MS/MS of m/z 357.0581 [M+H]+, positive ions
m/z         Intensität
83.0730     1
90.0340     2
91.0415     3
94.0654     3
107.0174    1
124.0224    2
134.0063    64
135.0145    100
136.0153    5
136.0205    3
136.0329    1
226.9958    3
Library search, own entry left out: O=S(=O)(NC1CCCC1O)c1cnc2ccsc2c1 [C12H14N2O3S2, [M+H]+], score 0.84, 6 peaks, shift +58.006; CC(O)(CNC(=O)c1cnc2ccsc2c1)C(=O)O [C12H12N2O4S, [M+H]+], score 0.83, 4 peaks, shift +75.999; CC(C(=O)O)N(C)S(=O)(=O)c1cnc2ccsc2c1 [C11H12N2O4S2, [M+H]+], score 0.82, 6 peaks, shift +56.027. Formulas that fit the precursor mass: C14H16N2O5S2 (+2.1 ppm), C13H3F3N10 (+3.9 ppm), C15H15ClFN2O3P (+4.3 ppm), C12H7F3N6O4 (+7.7 ppm), C17H10F2N4OS (-9.9 ppm); 152 CHNOPSFCl formulas within 10 ppm. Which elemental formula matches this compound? C14H16N2O5S2. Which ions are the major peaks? 226.9958 C8H7N2O2S2+, 135.0145 C7H5NS+, 134.0063 C7H4NS+. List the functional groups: carboxylic acid, sulfonamide, pyridine, thiophene. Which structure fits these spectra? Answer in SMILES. O=C(O)C1(CNS(=O)(=O)c2cnc3ccsc3c2)CCOCC1. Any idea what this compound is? 4-({thieno[3,2-b]pyridine-6-sulfonamido}methyl)oxane-4-carboxylic acid. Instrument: Bruker timsTOF Pro 2. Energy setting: 60 eV. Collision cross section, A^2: 179.9.
